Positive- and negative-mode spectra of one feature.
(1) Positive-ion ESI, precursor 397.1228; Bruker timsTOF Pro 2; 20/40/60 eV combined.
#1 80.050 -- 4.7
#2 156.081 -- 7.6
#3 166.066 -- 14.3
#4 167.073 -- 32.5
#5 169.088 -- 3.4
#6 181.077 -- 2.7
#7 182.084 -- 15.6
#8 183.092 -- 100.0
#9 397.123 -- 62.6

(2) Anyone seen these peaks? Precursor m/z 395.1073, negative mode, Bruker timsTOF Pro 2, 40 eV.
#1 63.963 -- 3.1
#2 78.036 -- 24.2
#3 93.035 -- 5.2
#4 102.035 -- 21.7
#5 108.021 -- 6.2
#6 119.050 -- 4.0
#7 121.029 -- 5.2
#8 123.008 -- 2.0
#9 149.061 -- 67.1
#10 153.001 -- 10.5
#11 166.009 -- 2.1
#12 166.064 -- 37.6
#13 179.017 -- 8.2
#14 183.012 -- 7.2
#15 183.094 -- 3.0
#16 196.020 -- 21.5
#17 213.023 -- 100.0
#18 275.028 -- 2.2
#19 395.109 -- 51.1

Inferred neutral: 396.1155 from 397.1228 as [M+H]+; 396.1146 from 395.1073 as [M-H]-
Molecular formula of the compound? C21H20N2O4S
Key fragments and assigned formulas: from the [M-H]- precursor, 213.023 C9H9O4S-; 153.001 C7H5O2S-; 149.061 C9H9O2-; 102.035 C7H4N-; 78.036 C5H4N-
What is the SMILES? O=S(=O)(NC(c1ccccc1)c1ccncc1)c1ccc2c(c1)OCCCO2
Common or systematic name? N-[phenyl(pyridin-4-yl)methyl]-3,4-dihydro-2H-1,5-benzodioxepine-7-sulfonamide
